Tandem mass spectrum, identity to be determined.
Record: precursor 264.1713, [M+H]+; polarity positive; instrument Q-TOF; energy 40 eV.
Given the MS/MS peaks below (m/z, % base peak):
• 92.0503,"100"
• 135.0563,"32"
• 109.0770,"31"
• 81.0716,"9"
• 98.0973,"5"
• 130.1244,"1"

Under [M+H]+, neutral M equals 264.1713 - 1.0073 = 263.1640 Da.
Neutral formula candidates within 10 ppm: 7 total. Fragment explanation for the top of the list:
C7H21N9S -0.1 ppm, 43%
C11H22FN3O3 -1.9 ppm, 100%
C14H21N3O2 +2.5 ppm, 100%
C12H26NO3P -3.8 ppm, 44%
C7H18FN9O +8.3 ppm, 82%
Tied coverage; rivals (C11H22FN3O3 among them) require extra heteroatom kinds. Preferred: C14H21N3O2, +2.5 ppm, RDBE 6.
Product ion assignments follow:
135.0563 C7H7N2O+, loss of C7H15NO
109.0770 C6H9N2+, loss of C8H13NO2
98.0973 C6H12N+, loss of C8H10N2O2
92.0503 C6H6N+, loss of C8H16N2O2
81.0716 C6H9+, loss of C8H13N3O2
Here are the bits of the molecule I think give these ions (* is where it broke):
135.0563 *C(=O)NCc1ccccn1
109.0770 *NCc1ccccn1
98.0973 *NC1CCCCC1*
92.0503 *Cc1ccccn1
What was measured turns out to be COC1CCCCC1NC(=O)NCc1ccccn1, i.e. C14H21N3O2.
